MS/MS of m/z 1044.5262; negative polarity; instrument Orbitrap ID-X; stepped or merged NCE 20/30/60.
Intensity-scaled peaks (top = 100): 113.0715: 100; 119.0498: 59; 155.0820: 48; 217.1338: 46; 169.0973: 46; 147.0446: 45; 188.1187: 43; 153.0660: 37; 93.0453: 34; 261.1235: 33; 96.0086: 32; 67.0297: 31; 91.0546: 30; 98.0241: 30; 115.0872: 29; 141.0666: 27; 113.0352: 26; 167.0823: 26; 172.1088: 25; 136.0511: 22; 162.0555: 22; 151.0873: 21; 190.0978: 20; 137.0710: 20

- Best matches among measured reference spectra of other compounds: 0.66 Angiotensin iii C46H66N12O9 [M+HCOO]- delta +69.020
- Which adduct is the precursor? [M-H]-
- Formula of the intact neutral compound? C50H71N13O12
- Parent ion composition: C50H70N13O12-
- Enter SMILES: CCC(C)C(NC(=O)C(Cc1ccc(O)cc1)NC(=O)C(NC(=O)C(CCCN=C(N)N)NC(=O)C(N)CC(=O)O)C(C)C)C(=O)NC(Cc1cnc[nH]1)C(=O)N1CCCC1C(=O)NC(Cc1ccccc1)C(=O)O
- Exam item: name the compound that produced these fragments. Angiotensin ii
